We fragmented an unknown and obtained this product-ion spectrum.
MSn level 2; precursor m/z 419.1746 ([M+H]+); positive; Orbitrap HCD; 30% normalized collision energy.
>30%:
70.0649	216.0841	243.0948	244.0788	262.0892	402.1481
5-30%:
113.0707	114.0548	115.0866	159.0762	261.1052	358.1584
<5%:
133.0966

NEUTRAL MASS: 418.1675
FORMULA: C20H26N4O4S
RDBE: 10
CLASS: Organic acids and derivatives > Carboxylic acids and derivatives > Amino acids, peptides, and analogues
SMILES: CC(C)c1ccc(-c2nc(CC(=O)NC(CCCNC(N)=O)C(=O)O)cs2)cc1
